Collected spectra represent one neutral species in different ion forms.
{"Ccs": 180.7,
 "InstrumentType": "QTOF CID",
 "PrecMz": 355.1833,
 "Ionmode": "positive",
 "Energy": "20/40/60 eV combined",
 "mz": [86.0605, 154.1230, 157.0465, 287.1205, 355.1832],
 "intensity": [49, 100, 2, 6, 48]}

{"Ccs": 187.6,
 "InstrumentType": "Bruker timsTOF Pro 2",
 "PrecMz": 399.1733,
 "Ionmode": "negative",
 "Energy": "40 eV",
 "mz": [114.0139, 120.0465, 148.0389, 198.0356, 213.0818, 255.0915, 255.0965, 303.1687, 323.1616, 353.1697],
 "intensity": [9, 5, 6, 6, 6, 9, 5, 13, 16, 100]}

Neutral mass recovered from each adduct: 354.1760 from 355.1833 as [M+H]+; 354.1751 from 399.1733 as [M+HCOO]-.
Q: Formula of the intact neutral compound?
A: C18H24F2N2O3
Q: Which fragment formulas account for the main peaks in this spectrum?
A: from the [M+HCOO]- precursor, 353.1697 C18H23F2N2O3-, 255.0965 C12H13F2N2O2-, 148.0389 C8H6NO2-
Q: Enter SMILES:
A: O=C(NCc1cccc(OC(F)F)c1)C1COCCN1C1CCCC1
